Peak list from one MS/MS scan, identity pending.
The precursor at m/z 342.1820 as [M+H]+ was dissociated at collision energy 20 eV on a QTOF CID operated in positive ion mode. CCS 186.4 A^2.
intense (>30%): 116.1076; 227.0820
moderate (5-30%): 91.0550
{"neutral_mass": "341.1739", "fragments": "227.0820 C13H11N2O2+; 116.1076 C6H14NO+; 91.0550 C7H7+", "diagnostic_ions": "91.0550 = benzyl/tropylium", "formula": "C19H23N3O3", "rdbe": "10", "smiles": "CC1CN(C(=O)Nc2cccn(Cc3ccccc3)c2=O)CC(C)O1", "name": "(2R,6S)-N-(1-benzyl-2-oxo-1,2-dihydropyridin-3-yl)-2,6-dimethylmorpholine-4-carboxamide"}
